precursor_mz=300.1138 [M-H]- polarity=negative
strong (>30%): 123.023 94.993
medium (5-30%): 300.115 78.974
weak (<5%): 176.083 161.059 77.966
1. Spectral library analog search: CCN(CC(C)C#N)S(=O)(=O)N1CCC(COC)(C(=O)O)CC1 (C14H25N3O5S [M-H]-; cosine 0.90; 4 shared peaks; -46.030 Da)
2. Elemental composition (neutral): C11H19N5O3S
3. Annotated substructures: lactam; sulfonamide; pyrazole
4. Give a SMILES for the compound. CCNS(=O)(=O)NC1CC(=O)N(C)C1c1ccnn1C
5. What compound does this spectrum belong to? (4R,5R)-4-[(ethylsulfamoyl)amino]-1-methyl-5-(1-methyl-1H-pyrazol-5-yl)pyrrolidin-2-one
6. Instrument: Bruker timsTOF Pro 2
7. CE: 20/40/60 eV combined
8. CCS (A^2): 166.1
